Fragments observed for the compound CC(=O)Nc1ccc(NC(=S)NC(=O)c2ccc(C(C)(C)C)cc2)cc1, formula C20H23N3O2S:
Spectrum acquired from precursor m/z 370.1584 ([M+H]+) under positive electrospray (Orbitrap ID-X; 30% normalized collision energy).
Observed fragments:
# abundant [>30%]
161.0961 [C11H13O+]; 178.1228 [C11H16NO+]
# less abundant [5-30%]
151.0866 [C8H11N2O+]
# low abundance [<5%]
57.0697 [C4H9+]; 122.0599 [C7H8NO+]; 193.0432 [C9H9N2OS+]
